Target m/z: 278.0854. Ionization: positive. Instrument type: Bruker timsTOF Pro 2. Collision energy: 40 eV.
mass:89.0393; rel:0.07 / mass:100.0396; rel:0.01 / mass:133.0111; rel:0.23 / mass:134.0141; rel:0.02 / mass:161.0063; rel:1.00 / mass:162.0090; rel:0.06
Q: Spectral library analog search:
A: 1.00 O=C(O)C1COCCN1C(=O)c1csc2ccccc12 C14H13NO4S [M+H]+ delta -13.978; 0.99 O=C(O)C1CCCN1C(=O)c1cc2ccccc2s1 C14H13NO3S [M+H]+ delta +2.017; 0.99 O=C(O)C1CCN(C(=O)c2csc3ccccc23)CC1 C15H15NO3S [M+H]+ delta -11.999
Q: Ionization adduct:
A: [M+H]+
Q: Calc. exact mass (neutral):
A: 277.0773
Q: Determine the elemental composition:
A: C14H15NO3S
Q: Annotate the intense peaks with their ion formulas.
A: 161.0063 C9H5OS+, 133.0111 C8H5S+
Q: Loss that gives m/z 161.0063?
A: C5H11NO2
Q: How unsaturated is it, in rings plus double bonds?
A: 8
Q: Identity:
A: rac-(3R,4R)-1-(1-benzothiophene-3-carbonyl)-4-methoxypyrrolidin-3-ol
Q: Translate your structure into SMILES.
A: COC1CN(C(=O)c2csc3ccccc23)CC1O
